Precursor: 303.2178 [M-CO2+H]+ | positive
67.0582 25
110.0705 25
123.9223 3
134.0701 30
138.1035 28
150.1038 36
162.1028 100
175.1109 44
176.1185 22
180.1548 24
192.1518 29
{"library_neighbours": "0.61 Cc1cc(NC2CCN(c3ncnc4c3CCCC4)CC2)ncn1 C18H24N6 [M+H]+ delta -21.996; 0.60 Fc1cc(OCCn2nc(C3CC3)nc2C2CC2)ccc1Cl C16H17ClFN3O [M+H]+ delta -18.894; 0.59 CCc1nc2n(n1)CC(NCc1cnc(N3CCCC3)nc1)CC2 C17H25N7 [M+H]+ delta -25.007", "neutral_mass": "346.2005", "formula": "C18H26N4O3", "rdbe": "8", "smiles": "CC(C)c1nc(CC2CCN(C(=O)C3(C(=O)O)CC=CC3)CC2)n[nH]1", "instrument": "Bruker timsTOF Pro 2", "collision_energy": "60 eV", "ccs": "174.2"}
